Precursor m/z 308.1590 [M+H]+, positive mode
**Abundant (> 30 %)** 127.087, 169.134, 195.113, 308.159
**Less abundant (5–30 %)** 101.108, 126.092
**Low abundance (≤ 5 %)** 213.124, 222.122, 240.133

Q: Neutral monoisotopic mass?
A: 307.1508
Q: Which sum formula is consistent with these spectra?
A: C13H20F3N3O2
Q: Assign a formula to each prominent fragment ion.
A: 240.133 C9H17F3N3O+, 195.113 C10H15N2O2+, 169.134 C9H17N2O+, 127.087 C6H11N2O+, 126.092 C7H12NO+, 101.108 C5H13N2+
Q: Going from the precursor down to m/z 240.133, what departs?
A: C4H4O
Q: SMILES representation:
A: C1(C(=O)N2CCCN(C(=O)NCCC(F)(F)F)CC2)CC1
Q: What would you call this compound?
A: 4-cyclopropanecarbonyl-N-(3,3,3-trifluoropropyl)-1,4-diazepane-1-carboxamide
Q: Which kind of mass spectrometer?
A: Bruker timsTOF Pro 2
Q: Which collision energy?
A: 20 eV
Q: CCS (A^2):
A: 160.1
